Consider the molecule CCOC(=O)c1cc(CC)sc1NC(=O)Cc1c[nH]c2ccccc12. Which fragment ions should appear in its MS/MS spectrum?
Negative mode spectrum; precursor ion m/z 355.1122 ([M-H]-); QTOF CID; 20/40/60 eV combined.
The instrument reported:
118.0299 4
125.0071 5
128.0509 3
130.0667 7
135.9864 3
136.0229 2
136.9945 15
152.0181 49
170.0284 4
171.0483 3
198.0600 5
283.0914 2
309.0717 23
327.0827 10
355.1133 100
CCS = 182.4
